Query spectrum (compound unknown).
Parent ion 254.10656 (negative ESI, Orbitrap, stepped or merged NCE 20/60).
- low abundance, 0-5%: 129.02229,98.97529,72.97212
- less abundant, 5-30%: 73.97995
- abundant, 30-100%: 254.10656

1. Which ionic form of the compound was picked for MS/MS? [M-H]-
2. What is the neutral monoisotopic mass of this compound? 255.1138
3. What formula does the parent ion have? C12H17ClN3O-
4. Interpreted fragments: 129.02229 C5H6ClN2-, 98.97529 C3ClN2-
5. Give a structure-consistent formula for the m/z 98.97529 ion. C3ClN2-
6. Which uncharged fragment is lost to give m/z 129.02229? C7H11NO
7. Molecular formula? C12H18ClN3O
8. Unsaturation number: 5
9. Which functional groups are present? amide; pyrazole; aryl chloride
10. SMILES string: c1(Cl)c(CC)n[nH]c1C(=O)N1CCCCCC1
11. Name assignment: 1-(4-chloro-3-ethyl-1H-pyrazole-5-carbonyl)azepane
